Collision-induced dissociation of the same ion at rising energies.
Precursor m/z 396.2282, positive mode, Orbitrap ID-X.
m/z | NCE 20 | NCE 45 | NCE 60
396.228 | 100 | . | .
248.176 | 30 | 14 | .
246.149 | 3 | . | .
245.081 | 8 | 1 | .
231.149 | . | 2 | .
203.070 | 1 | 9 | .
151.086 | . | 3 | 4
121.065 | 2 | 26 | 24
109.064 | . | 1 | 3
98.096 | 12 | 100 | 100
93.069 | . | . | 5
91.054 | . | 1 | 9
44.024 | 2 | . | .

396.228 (C23H30N3O3+) is most intense at low collision energy but is overtaken by 98.096 (C6H12N+) at high collision energy.
Which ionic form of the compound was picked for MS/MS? [M+H]+. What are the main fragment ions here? 248.176 C14H22N3O+, 121.065 C8H9O+, 98.096 C6H12N+. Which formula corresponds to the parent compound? C23H29N3O3. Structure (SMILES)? COc1ccccc1CC(=O)N1CCC(Cn2nc3c(cc2=O)CCCC3)CC1.
